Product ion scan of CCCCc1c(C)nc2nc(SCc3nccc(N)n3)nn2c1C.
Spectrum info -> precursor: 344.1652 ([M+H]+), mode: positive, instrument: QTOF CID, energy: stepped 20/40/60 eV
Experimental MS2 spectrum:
mzs: [81.045, 96.056, 109.064, 123.002, 140.028, 162.090, 205.145, 268.131, 311.185, 344.166]
intensities: [0.20, 0.02, 0.03, 0.07, 0.90, 0.07, 0.14, 0.02, 0.05, 1.00]
label: ["C4H5N2+", "C4H6N3+", "C5H7N3+", "C5H3N2S+", "C5H6N3S+", "C8H10N4+", "C11H17N4+", null, null, "C16H22N7S+"]
CCS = 188.2
